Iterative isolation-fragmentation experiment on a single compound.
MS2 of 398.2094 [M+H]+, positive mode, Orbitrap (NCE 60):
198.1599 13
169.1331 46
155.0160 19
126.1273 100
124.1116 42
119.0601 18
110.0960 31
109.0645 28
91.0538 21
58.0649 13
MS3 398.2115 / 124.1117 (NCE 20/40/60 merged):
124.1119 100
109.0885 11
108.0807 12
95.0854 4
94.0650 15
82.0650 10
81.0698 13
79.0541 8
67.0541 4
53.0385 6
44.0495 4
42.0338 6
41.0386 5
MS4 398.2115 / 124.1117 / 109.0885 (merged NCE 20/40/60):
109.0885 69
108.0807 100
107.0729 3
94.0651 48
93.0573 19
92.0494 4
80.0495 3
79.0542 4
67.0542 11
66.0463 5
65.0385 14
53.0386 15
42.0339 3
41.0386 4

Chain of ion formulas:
C19H32N3O4S+, minus C11H18N2O4S gives C8H14N+, minus CH3 gives C7H11N+
FORMULA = C19H31N3O4S
SMILES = Cc1ccc(S(=O)(=O)NC(C(=O)NCC2(C)CCN(C)CC2)C(C)O)cc1
